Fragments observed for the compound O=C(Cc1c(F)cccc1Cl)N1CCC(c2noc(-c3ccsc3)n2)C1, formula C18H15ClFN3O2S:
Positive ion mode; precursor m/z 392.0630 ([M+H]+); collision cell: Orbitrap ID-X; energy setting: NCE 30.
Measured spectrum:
small peaks (<5%): m/z 79.021,81.017,95.060,113.071,176.028,204.065
mid-size peaks (5-30%): m/z 110.990,143.006,194.038,392.062
big peaks (>30%): m/z 222.069
